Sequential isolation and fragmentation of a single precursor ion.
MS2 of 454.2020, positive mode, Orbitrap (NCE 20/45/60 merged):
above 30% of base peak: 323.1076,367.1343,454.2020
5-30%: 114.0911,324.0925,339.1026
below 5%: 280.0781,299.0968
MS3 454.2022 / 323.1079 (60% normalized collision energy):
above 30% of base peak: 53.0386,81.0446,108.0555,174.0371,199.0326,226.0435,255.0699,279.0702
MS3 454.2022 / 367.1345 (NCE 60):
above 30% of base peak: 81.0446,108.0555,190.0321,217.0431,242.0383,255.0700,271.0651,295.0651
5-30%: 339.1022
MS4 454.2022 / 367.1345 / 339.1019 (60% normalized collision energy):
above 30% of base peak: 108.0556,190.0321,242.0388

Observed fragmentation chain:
C22H28N7O2S+, minus C6H13NO2 gives C16H15N6S+
C22H28N7O2S+, minus C4H9NO gives C18H19N6OS+, minus C2H4 gives C16H15N6OS+
Q: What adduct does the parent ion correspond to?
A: [M+H]+
Q: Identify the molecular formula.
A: C22H27N7O2S
Q: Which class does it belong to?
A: Thiophenes / 2,3,5-trisubstituted thiophenes
Q: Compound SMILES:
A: Cn1nccc1Nc1nccc(-c2cc3c(s2)C(C)(C)N(CCN2CCOCC2)C3=O)n1
